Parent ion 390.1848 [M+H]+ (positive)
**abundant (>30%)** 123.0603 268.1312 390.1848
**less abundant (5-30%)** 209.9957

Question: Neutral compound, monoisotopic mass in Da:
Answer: 389.1764
Question: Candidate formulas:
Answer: C17H28FN3O4S (-2.4 ppm), C21H20FN7 (+2.8 ppm), C13H21F6N7 (+3.2 ppm); 47 CHNOPSFCl formulas within 5 ppm
Question: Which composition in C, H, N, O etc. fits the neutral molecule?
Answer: C21H20FN7
Question: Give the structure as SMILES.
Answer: CC(Nc1cc(-c2cnn(C)c2)cc(Nc2cnccn2)n1)c1ccc(F)cc1
Question: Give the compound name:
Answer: ilginatinib
Question: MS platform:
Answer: Orbitrap ID-X
Question: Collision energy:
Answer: NCE 20
